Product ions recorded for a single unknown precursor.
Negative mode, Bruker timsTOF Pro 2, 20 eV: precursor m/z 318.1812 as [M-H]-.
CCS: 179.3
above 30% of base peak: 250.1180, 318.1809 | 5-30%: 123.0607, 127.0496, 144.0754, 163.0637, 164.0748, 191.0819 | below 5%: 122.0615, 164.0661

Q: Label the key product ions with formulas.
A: 250.1180 C12H16N3O3-; 144.0754 C5H10N3O2-; 127.0496 C5H7N2O2-
Q: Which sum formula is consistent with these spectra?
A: C17H25N3O3
Q: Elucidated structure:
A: CN(CC(N)=O)CC(=O)NCc1ccccc1OC1CCCC1
